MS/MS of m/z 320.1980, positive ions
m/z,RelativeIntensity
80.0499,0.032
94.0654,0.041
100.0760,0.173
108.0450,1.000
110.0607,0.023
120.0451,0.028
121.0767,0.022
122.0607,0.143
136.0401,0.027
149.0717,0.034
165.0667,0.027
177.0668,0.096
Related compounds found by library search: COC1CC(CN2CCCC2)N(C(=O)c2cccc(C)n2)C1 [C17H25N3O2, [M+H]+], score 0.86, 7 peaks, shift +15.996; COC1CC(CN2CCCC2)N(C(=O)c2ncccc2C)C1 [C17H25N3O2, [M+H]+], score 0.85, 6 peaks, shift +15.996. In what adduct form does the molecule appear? [M+H]+. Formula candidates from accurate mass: C16H30ClNO3 (-2.2 ppm), C17H25N3O3 (+3.5 ppm), C15H22FN7 (-4.2 ppm); 18 CHNOPSFCl formulas within 10 ppm. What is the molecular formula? C17H25N3O3. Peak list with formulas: 177.0668 C9H9N2O2+; 149.0717 C8H9N2O+; 122.0607 C7H8NO+; 108.0450 C6H6NO+; 100.0760 C5H10NO+; 94.0654 C6H8N+; 80.0499 C5H6N+. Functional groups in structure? amide; tertiary amine; pyridine; piperidine; morpholine. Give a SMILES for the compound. Cn1c(C(=O)N2CCCC(CN3CCOCC3)C2)cccc1=O. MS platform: Bruker timsTOF Pro 2. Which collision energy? 60 eV. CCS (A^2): 175.8.
